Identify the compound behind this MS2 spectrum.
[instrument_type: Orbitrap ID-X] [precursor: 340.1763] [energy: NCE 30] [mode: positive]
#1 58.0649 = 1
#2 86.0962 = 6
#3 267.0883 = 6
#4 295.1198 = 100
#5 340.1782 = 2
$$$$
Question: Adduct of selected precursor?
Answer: [M+H]+
Question: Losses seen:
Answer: C2H7N (dimethylamine or ethylamine) to 295.1198
Question: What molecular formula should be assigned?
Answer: C18H21N5O2
Question: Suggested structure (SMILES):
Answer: CN(C)CCCNc1ccn2ncc(-c3ccc4c(c3)OCO4)c2n1
Question: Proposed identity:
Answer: RET-IN-3
